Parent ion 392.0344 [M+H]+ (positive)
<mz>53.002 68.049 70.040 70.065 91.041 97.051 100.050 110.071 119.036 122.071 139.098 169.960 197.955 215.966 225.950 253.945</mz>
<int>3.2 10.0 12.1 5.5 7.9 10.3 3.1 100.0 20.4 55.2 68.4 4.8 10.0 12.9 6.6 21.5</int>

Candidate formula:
C15H14BrN5O3
Molecular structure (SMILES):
O=C1COc2cc(Br)cc(C(=O)NCc3nncn3C3CC3)c2N1
Instrument:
Orbitrap ID-X
CE:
60% (normalized)
